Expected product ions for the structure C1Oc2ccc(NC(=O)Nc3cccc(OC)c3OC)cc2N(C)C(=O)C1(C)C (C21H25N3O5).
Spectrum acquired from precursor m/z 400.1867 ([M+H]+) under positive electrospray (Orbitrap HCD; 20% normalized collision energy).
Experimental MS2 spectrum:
| m/z | rel. int. |
|---|---|
| 139.0628 | 3 |
| 154.0861 | 100 |
| 177.0659 | 25 |
| 221.1285 | 9 |
| 247.1076 | 27 |
| 330.1447 | 2 |
| 400.1860 | 5 |
